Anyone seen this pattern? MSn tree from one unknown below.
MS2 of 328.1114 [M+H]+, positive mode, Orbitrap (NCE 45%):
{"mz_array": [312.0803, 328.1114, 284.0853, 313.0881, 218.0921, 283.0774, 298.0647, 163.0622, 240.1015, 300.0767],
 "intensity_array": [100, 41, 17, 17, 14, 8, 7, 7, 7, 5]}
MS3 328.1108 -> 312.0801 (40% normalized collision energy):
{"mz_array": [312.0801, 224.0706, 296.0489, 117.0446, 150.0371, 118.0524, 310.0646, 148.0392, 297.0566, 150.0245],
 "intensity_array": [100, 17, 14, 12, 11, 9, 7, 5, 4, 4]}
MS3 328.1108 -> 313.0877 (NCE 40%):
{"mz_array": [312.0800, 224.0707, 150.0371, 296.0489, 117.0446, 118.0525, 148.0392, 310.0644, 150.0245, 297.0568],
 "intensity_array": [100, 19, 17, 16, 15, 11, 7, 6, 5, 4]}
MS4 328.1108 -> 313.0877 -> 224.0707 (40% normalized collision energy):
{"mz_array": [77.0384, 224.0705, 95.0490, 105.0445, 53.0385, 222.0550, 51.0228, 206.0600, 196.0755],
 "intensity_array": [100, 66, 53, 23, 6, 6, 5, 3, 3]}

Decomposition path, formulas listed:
C17H18N3O2S+ -(CH4)-> C16H14N3O2S+
C17H18N3O2S+ -(CH3)-> C16H15N3O2S+
FORMULA: C17H17N3O2S
SMILES: COc1ccc(-c2nnc(SC)n2-c2ccccc2)cc1OC
